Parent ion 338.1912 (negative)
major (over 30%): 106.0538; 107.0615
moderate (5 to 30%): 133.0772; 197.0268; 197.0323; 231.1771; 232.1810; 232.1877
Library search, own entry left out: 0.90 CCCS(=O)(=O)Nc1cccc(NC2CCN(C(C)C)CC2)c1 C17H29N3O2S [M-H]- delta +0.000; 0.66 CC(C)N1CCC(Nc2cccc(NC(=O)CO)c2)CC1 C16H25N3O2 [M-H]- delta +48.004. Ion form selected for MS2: [M-H]-. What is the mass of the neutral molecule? 339.1980. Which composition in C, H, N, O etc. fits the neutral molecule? C17H29N3O2S. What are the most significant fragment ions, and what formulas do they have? 232.1810 C14H22N3-, 133.0772 C8H9N2-, 107.0615 C6H7N2-, 106.0538 C6H6N2-. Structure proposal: CCCS(=O)(=O)Nc1cccc(NC2CCN(CC)C(C)C2)c1. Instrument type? Bruker timsTOF Pro 2. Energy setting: 60 eV. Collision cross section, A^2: 191.0.
